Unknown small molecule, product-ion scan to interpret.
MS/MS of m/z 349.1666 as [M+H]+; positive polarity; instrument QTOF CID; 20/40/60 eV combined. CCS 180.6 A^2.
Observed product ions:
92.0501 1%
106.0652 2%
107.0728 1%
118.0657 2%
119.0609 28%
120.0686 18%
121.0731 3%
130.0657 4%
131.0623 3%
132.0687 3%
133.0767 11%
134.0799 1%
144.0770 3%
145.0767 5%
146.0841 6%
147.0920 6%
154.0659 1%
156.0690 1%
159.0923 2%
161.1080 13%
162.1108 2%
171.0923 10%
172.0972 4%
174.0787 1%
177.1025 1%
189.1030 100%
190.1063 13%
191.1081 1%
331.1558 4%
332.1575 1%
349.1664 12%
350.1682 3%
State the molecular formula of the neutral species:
C20H20N4O2
SMILES:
Cc1cccc(-c2noc(CNc3ccccc3N3CCCC3=O)n2)c1
Name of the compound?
1-[2-({[3-(3-methylphenyl)-1,2,4-oxadiazol-5-yl]methyl}amino)phenyl]pyrrolidin-2-one
